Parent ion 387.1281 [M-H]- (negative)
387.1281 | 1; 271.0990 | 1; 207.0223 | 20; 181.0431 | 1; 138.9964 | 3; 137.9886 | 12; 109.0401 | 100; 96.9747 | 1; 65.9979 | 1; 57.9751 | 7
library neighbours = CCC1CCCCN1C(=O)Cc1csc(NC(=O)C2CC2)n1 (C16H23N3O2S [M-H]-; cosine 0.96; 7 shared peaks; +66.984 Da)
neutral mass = 388.1369
formula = C19H21FN4O2S
smiles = C1CN(C(=O)Cc2csc(NC(=O)C3CC3)n2)CCN1c1ccc(F)cc1
instrument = Orbitrap ID-X
collision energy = NCE 60%
